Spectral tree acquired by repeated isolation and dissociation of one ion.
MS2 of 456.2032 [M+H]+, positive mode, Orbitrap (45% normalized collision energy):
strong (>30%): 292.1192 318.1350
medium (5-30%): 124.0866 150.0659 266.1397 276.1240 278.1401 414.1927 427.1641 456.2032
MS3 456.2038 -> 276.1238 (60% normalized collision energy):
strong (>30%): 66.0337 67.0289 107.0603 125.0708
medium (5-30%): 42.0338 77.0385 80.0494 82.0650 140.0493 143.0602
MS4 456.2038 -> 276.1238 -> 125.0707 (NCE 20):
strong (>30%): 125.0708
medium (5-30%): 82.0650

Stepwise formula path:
C26H26N5O3+ -(C10H12O3)-> C16H14N5+
FORMULA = C26H25N5O3
SMILES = CCOc1cc(C2CC(=O)Nc3c2c(-c2ccccc2)nn3-c2nc(C)cc(C)n2)ccc1O
